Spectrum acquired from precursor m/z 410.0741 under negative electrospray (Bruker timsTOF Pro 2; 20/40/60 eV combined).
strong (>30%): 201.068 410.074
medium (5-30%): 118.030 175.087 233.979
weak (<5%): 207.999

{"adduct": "[M-H]-", "neutral_mass": "411.0808", "candidate_formulas": "C17H19FN3O4PS (-1.0 ppm), C11H27ClN3O5PS2 (-1.1 ppm), C21H18ClN3O2S (+1.3 ppm), C11H19ClN7O6P (-2.2 ppm); 219 CHNOPSFCl formulas within 10 ppm", "formula": "C21H18ClN3O2S", "fragments": "233.979 C11H5ClNOS-, 201.068 C11H9N2O2-, 118.030 C7H4NO-", "smiles": "O=C(Cc1csc(-c2ccccc2Cl)n1)Nc1cccc(C(=O)NC2CC2)c1"}
